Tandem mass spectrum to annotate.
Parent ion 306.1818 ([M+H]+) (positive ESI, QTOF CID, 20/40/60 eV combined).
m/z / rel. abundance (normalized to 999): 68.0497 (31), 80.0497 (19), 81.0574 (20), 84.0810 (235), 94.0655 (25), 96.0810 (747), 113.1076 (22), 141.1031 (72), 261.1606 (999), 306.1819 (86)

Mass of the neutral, [M+H]+ basis: 306.1818 - 1.0073 = 305.1745 Da
16 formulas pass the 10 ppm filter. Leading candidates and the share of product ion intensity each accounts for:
C9H23N9OS -0.3 ppm, 100%
C13H24FN3O4 -1.8 ppm, 100%
C16H23N3O3 +1.9 ppm, 100%
C11H24ClN7O +4.7 ppm, 100%
Rather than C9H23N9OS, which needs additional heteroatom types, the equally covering C16H23N3O3 is selected (+1.9 ppm, RDBE 7).
Identify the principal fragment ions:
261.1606 C15H21N2O2+, loss of formamide (or NH3 + CO) (CH3NO)
141.1031 C7H13N2O+, loss of C9H11NO2
96.0810 C6H10N+, loss of C10H14N2O3
84.0810 C5H10N+, loss of C11H14N2O3; tetrahydropyridinium (piperidine type)
68.0497 C4H6N+, loss of C12H18N2O3
Proposed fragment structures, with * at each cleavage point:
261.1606 *C1CCCCN1CC(=O)NCCOc1ccccc1
141.1031 *CN1CCCCC1C(N)=O
96.0810 *CN1CCCCC1*
84.0810 *C1CCCCN1*
Here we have 1-{[(2-phenoxyethyl)carbamoyl]methyl}piperidine-2-carboxamide, C16H23N3O3, whose SMILES is NC(=O)C1CCCCN1CC(=O)NCCOc1ccccc1.
